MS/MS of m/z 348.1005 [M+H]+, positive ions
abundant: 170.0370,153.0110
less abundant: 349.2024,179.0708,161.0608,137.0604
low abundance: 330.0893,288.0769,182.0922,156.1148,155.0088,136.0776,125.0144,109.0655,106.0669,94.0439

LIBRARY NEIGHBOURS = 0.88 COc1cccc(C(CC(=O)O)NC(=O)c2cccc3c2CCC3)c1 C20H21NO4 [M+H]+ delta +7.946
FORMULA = C18H18ClNO4
SMILES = COc1cccc(C(CC(=O)O)NC(=O)c2ccc(Cl)cc2C)c1
INSTRUMENT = Bruker timsTOF Pro 2
COLLISION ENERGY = 20 eV
CCS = 262.2
